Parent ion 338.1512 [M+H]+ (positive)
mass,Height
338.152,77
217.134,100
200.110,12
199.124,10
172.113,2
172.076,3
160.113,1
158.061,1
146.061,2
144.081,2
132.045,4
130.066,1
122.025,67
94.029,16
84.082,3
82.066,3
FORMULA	C19H19N3O3
FRAGMENTS	217.134 C13H17N2O+, 200.110 C13H14NO+, 199.124 C13H15N2+, 172.076 C11H10NO+, 132.045 C8H6NO+, 122.025 C6H4NO2+, 94.029 C5H4NO+
GROUPS	amide, lactam, benzene ring, pyridine, piperidine
SMILES	C1CN(C(=O)c2cccnc2O)CCC1C1C(=O)Nc2ccccc21
INSTRUMENT	Bruker timsTOF Pro 2
COLLISION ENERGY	20/40/60 eV combined
CCS	180.0
